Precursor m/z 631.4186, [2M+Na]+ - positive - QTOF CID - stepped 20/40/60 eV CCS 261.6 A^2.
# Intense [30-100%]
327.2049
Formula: C18H28N2O2
